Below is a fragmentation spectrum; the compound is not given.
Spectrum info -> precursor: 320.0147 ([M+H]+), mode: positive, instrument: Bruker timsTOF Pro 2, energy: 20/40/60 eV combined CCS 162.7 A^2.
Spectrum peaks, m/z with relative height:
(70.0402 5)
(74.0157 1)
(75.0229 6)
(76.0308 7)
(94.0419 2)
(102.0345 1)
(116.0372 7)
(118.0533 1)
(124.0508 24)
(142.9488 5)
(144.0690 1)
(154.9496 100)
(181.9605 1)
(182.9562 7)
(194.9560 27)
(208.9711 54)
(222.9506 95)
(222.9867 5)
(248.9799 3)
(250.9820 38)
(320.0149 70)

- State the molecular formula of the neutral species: C12H10BrN5O
- Canonical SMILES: Brc1ccccc1-c1noc(CCn2cncn2)n1
- Any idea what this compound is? 3-(2-bromophenyl)-5-[2-(1H-1,2,4-triazol-1-yl)ethyl]-1,2,4-oxadiazole
